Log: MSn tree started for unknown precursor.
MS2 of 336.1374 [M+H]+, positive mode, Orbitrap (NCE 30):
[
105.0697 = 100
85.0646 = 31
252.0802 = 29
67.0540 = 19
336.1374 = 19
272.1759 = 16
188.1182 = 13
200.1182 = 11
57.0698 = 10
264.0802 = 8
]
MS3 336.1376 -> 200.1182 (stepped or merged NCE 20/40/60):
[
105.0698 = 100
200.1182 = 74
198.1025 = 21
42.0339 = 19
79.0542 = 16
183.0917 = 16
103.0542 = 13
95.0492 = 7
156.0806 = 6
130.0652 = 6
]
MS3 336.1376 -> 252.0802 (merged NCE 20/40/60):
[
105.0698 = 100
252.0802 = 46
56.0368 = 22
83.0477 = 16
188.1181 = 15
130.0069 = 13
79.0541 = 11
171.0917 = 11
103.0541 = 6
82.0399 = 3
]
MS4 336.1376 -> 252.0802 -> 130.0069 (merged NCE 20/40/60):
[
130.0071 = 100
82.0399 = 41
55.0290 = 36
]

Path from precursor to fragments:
C16H22N3O3S+ -(C5H8O)-> C11H14N3O2S+ -(C8H10O)-> C3H4N3OS+
1. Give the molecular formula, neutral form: C16H21N3O3S
2. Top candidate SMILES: c1cc(C)cc(CS(=O)(=O)Nc2cnn(C3CCOCC3)c2)c1
